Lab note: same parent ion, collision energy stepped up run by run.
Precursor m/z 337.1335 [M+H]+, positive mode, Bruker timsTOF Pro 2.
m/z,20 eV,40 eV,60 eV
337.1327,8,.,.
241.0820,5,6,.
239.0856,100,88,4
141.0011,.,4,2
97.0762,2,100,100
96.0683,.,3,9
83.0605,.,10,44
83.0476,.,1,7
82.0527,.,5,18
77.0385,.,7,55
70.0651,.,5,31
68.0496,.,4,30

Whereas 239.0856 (C11H15N2O2S+) is the most intense fragment under gentle conditions, 97.0762 (C5H9N2+) prevails under harsh ones.
FRAGMENTS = 239.0856 C11H15N2O2S+, 97.0762 C5H9N2+, 83.0605 C4H7N2+, 82.0527 C4H6N2+, 77.0385 C6H5+, 70.0651 C4H8N+, 68.0496 C4H6N+
FORMULA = C15H20N4O3S
SMILES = CCc1nc(CN2CCN(S(=O)(=O)c3ccccc3)CC2)no1
NAME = 1-(benzenesulfonyl)-4-[(5-ethyl-1,2,4-oxadiazol-3-yl)methyl]piperazine
